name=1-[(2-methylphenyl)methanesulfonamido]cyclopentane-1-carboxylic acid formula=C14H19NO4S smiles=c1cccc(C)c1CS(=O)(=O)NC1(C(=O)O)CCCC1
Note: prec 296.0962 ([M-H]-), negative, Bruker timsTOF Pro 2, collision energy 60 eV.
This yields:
strong (>30%): 63.964 [O2S-] 128.072 [C6H10NO2-]
medium (5-30%): 78.974 [HNO2S-] 79.982 [H2NO2S-]
Collision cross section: 167.1
